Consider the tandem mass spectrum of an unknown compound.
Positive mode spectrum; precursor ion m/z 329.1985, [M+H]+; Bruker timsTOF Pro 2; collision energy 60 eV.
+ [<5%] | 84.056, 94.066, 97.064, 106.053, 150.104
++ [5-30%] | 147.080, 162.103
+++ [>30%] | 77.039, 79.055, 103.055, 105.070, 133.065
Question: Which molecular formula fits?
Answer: C18H24N4O2
Question: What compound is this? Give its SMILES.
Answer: c1cc(CC)ccc1C(=O)NCC1CC(c2nnc(C)[nH]2)CC1O
Question: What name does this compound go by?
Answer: 4-ethyl-N-{[(1R,2R,4S)-2-hydroxy-4-(5-methyl-4H-1,2,4-triazol-3-yl)cyclopentyl]methyl}benzamide
